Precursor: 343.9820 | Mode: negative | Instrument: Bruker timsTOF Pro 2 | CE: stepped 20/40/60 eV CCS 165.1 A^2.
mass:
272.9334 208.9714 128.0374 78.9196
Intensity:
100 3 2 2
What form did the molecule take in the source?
[M-H]-
Write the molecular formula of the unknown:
C10H12BrN5O2S
Enter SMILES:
Cc1cc(Br)cc(S(=O)(=O)NCc2nnn(C)n2)c1
